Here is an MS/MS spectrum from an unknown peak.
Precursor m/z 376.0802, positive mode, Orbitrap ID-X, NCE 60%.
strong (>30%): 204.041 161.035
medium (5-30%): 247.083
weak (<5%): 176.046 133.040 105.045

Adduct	[M+H]+
Formula	C16H14ClN5O4
Smiles	Cn1c(=O)[nH]c(=O)c2cc(C(=O)NCCOc3ncccc3Cl)cnc21
